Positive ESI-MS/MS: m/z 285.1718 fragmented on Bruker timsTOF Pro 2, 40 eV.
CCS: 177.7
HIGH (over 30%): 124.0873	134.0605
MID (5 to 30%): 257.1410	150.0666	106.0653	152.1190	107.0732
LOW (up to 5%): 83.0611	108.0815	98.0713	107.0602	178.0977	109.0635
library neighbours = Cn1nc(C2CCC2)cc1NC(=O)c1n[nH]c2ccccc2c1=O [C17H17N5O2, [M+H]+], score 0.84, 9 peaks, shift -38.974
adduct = [M+H]+
formula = C16H20N4O
fragments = 257.1410 C14H17N4O+, 134.0605 C8H8NO+, 124.0873 C6H10N3+
rdbe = 9
groups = amide; pyridine; pyrazole
smiles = Cc1ccc(CC(=O)Nc2cc(C3CCC3)nn2C)cn1
